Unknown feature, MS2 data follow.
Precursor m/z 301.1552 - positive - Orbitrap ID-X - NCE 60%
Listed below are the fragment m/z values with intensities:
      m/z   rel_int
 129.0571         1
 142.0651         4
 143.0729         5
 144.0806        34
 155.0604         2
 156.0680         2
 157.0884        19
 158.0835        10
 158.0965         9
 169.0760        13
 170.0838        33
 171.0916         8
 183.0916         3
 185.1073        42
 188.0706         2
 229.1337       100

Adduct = [M+H]+
Formula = C17H20N2O3
Smiles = CCOC(=O)c1cnc2ccc(C)cc2c1N1CCOCC1
